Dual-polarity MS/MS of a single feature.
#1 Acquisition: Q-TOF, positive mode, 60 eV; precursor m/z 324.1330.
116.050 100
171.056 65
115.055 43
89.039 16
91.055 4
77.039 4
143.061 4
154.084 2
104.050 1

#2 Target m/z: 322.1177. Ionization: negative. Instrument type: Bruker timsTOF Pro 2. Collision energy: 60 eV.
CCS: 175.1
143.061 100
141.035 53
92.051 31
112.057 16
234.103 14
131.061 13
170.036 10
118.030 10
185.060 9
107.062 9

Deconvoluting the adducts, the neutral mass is 323.1257 from 324.1330 as [M+H]+; 323.1250 from 322.1177 as [M-H]-.
Determine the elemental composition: C16H16F3N3O
Annotate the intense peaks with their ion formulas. from the [M-H]- precursor, 143.061 C9H7N2-, 112.057 C6H7FN-, 92.051 C6H6N-
Structure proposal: O=C(c1cc(-c2ccccc2)[nH]n1)N1CCCC(C(F)(F)F)C1
